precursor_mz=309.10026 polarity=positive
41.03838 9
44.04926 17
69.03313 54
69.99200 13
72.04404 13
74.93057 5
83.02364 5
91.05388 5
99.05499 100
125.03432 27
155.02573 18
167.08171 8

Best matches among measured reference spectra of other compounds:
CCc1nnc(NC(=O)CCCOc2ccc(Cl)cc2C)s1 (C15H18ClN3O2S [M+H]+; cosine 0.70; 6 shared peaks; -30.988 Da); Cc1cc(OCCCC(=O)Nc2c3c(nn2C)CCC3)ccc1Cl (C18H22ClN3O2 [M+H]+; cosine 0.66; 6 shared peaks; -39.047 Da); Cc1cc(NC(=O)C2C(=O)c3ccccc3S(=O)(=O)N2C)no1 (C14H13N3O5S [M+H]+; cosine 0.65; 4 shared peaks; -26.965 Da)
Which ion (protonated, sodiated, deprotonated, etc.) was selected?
[M+H]+
Formula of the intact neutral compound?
C15H17ClN2O3
Looking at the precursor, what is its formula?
C15H18ClN2O3+
Main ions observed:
155.02573 C8H8ClO+; 125.03432 C5H5N2O2+; 99.05499 C4H7N2O+; 69.03313 C4H5O+; 44.04926 C2H6N+
Which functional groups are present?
amide; benzene ring; aryl chloride
Compound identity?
4-(4-chloro-2-methylphenoxy)-N-(5-methyl-1,2-oxazol-3-yl)butanamide
Assigned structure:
Cc1cc(NC(=O)CCCOc2ccc(Cl)cc2C)no1
Which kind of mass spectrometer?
Orbitrap ID-X
Collision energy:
NCE 60%
